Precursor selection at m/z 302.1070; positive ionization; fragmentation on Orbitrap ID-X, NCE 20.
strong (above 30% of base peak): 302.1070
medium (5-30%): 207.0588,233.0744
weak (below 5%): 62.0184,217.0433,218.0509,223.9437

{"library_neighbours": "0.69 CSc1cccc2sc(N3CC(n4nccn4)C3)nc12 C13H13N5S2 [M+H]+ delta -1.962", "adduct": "[M+H]+", "formula": "C14H15N5OS", "fragments": "233.0744 C12H13N2OS+; 207.0588 C10H11N2OS+", "rdbe": "10", "smiles": "COc1ccc(C)c2sc(N3CC(n4nccn4)C3)nc12"}
